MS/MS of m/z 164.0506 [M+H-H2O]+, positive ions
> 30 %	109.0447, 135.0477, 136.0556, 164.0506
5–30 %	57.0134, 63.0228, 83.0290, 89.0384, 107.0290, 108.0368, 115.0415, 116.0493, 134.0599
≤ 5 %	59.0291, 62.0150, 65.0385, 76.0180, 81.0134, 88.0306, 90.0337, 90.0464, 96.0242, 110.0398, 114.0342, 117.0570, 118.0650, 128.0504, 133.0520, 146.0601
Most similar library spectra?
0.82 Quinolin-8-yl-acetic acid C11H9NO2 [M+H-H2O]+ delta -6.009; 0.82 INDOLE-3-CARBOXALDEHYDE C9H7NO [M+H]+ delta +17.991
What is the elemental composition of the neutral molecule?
C9H8FNO2
What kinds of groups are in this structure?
carboxylic acid, pyridine, aryl fluoride
Suggested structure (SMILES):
O=C(O)C1(c2ccc(F)cn2)CC1
MS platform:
Orbitrap ID-X, MSn scans merged into one pseudo-MS2
Collision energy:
stepped or merged NCE 20/30/40/60
